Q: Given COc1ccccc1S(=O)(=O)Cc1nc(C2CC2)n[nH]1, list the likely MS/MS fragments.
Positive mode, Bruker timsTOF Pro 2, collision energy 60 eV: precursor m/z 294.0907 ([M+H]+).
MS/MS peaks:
m/z 68.0510 intensidad 24
m/z 70.0383 intensidad 7
m/z 80.0512 intensidad 6
m/z 82.0395 intensidad 3
m/z 82.0520 intensidad 8
m/z 83.0599 intensidad 8
m/z 94.0657 intensidad 13
m/z 95.0470 intensidad 8
m/z 95.0499 intensidad 10
m/z 97.0114 intensidad 100
m/z 98.0093 intensidad 6
m/z 103.0559 intensidad 5
m/z 108.0569 intensidad 4
m/z 117.0470 intensidad 9
m/z 119.0859 intensidad 9
m/z 121.0642 intensidad 4
m/z 123.0799 intensidad 89
m/z 137.0059 intensidad 8
m/z 160.0933 intensidad 8
m/z 179.0026 intensidad 4
